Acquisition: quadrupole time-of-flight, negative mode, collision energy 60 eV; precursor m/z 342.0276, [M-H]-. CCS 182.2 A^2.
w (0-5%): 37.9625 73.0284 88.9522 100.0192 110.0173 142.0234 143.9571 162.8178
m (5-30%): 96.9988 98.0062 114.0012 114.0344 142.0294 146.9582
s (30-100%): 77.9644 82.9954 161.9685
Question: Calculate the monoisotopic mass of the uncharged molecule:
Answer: 343.0348
Question: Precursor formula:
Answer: C14H13FNO4S2-
Question: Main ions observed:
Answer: 161.9685 C4H4NO2S2-; 146.9582 C4H3O2S2-; 142.0294 C9H4NO-; 114.0344 C8H4N-; 100.0192 C7H2N-; 82.9954 C4H3S-; 77.9644 NO2S-; 73.0284 C3H5O2-
Question: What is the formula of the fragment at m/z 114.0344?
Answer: C8H4N-
Question: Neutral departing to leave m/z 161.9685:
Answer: C10H9FO2
Question: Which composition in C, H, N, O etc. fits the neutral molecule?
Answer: C14H14FNO4S2
Question: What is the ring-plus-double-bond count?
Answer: 8
Question: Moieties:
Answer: ester; methoxy; sulfonamide; benzene ring; thiophene; aryl fluoride
Question: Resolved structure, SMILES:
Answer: c1cc(F)ccc1C(CC(=O)OC)NS(=O)(=O)c1ccsc1
